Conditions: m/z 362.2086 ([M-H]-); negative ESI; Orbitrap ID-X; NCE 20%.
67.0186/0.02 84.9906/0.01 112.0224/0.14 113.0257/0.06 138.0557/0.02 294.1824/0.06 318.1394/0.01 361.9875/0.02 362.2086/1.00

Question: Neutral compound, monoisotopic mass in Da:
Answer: 363.2158
Question: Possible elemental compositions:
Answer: C19H29N3O4 (+0.2 ppm), C13H30N7O3P (+3.0 ppm), C14H29F4N3O3 (+3.8 ppm), C22H28F3N (-4.2 ppm), C18H34ClNO4 (-4.8 ppm); 15 CHNOPSFCl formulas within 5 ppm
Question: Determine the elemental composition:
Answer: C19H29N3O4
Question: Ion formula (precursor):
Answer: C19H28N3O4-
Question: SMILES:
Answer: CC(NC(=O)c1ccoc1)C(=O)NCC1(N2CCOCC2)CCCCC1
